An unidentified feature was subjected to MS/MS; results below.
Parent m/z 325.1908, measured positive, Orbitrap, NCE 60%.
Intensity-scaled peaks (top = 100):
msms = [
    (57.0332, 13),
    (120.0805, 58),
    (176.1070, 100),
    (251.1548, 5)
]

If [M+H]+ is correct, the neutral compound is 325.1908 - 1.0073 = 324.1835 Da.
13 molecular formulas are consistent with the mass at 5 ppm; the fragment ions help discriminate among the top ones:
C20H24N2O2 -0.8 ppm, 100%
C15H25ClN6 +1.9 ppm, 90%
C13H21FN8O +4.0 ppm, 100%
C17H25FN2O3 -4.3 ppm, 97%
Candidate C20H24N2O2 preferred (-0.8 ppm, RDBE 10); candidates such as C13H21FN8O achieve the same coverage only with more heteroatom kinds.
What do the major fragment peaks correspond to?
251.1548 C17H19N2+, loss of C3H6O2
176.1070 C11H14NO+, loss of C9H11NO
120.0805 C8H10N+, loss of C12H15NO2
57.0332 C3H5O+, loss of C17H20N2O
Correct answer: CCC(=O)N(CCN(C(=O)CC)c1ccccc1)c1ccccc1 with formula C20H24N2O2
